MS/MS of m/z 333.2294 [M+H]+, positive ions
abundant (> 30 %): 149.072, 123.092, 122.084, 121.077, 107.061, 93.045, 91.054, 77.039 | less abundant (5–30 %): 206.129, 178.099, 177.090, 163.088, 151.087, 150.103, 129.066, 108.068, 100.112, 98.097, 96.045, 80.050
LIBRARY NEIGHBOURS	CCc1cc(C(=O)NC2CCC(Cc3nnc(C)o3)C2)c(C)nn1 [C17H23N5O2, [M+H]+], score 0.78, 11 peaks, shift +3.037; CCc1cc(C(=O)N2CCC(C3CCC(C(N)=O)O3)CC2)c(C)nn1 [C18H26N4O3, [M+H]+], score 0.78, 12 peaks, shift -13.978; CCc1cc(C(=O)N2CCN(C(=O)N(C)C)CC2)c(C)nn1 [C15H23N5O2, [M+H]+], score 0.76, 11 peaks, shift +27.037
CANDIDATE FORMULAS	C18H28N4O2 (+2.7 ppm), C17H33ClN2O2 (-2.8 ppm), C17H32O6 (+6.7 ppm); 14 CHNOPSFCl formulas within 10 ppm
FORMULA	C18H28N4O2
SMILES	CCc1cc(C(=O)N(CC)CC(=O)N2CCCCCC2)c(C)nn1
INSTRUMENT	Bruker timsTOF Pro 2
COLLISION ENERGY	60 eV
CCS	183.3
